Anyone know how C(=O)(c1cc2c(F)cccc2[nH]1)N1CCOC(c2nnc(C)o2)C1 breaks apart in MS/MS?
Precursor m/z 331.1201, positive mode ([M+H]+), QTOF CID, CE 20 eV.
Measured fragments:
BIG PEAKS (> 30 %): 162.0357 [C9H5FNO+] 170.0931 | MID-SIZE PEAKS (5–30 %): 168.0773 [C7H10N3O2+] 205.0775 [C11H10FN2O+] 331.1199 [C16H16FN4O3+] | SMALL PEAKS (≤ 5 %): 196.0724 [C8H10N3O3+]
Ion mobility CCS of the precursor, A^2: 174.6
